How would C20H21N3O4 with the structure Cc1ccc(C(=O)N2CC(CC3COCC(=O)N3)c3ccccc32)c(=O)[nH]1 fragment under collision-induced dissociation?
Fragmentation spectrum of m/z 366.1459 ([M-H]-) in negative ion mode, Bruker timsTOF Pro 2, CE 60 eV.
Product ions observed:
INTENSE, over 30% at m/z 108.044 / 116.050 / 130.066 / 144.081 / 146.097 / 156.082 / 229.097.
MODERATE, 5 to 30% at m/z 74.024 / 112.040 / 114.056 / 132.082 / 142.064 / 145.053 / 158.062 / 172.075 / 173.108 / 174.093 / 249.104 / 253.098 / 279.112.
Collision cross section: 188.2
